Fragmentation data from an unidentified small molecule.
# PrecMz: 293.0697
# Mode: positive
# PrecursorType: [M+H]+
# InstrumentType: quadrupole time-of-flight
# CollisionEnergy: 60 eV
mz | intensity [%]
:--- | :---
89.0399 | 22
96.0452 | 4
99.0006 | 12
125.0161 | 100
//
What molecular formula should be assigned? C14H13ClN2O3. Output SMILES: Clc1ccc2c(c1)CC(c1nc(C3CCOC3)no1)O2. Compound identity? 5-(5-chloro-2,3-dihydro-1-benzofuran-2-yl)-3-(oxolan-3-yl)-1,2,4-oxadiazole.
